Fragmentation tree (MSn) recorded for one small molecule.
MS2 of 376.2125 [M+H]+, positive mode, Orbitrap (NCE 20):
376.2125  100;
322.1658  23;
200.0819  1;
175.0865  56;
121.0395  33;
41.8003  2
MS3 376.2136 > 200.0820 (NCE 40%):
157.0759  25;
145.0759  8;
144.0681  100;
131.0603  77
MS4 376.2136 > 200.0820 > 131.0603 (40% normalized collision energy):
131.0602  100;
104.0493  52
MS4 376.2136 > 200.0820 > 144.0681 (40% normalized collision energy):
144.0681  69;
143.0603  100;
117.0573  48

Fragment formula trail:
C22H26N5O+ -(C11H16N2)-> C11H10N3O+ -(C3H3NO)-> C8H7N2+
C22H26N5O+ -(C11H16N2)-> C11H10N3O+ -(C2H2NO)-> C9H8N2+
Give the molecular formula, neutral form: C22H25N5O. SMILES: O=C(c1ccc(NCC2CC2)nc1)N1CCC(c2c[nH]c3ncccc23)CC1.
